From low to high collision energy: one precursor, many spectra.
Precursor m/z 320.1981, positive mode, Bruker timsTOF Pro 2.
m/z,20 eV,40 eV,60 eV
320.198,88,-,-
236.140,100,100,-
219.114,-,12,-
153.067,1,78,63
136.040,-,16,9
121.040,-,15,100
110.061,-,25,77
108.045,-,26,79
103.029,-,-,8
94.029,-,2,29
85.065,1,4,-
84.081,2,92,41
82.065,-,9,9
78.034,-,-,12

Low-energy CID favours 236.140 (C12H18N3O2+), whereas high-energy CID favours 121.040 (C6H5N2O+).
adduct: [M+H]+
formula: C17H25N3O3
name: 1-methyl-N-[1-(3-methylbutanoyl)piperidin-4-yl]-6-oxo-1,6-dihydropyridine-2-carboxamide
smiles: c1ccc(=O)n(C)c1C(=O)NC1CCN(C(=O)CC(C)C)CC1
